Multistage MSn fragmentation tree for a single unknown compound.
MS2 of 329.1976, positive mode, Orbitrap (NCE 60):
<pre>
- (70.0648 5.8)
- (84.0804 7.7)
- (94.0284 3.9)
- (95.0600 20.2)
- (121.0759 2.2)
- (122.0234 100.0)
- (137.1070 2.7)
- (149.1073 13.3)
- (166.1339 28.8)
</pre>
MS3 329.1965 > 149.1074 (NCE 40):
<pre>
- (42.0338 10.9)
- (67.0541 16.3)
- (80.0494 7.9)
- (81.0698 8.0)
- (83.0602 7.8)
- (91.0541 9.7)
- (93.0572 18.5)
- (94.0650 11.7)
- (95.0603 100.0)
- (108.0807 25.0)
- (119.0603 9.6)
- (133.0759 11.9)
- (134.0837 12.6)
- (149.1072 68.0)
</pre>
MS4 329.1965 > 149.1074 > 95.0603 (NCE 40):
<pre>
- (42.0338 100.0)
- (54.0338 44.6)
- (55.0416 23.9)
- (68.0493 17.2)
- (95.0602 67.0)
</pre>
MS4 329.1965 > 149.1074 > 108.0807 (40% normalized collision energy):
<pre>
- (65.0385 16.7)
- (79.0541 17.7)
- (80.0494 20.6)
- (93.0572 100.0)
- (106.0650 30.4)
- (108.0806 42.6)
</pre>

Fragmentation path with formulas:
C18H25N4O2+ -(C9H12N2O2)-> C9H13N2+ -(C4H6)-> C5H7N2+
C18H25N4O2+ -(C9H12N2O2)-> C9H13N2+ -(C2H3N)-> C7H10N+
The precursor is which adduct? [M+H]+
Which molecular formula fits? C18H24N4O2
SMILES: CC(C)Oc1ccc(C(=O)N2CCCC(c3cnn(C)c3)C2)cn1
